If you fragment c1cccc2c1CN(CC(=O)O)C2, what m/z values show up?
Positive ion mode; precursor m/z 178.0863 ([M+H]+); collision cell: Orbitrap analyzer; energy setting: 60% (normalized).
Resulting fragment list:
strong (>30%): 86.003 105.070
medium (5-30%): 79.054 103.054 132.080
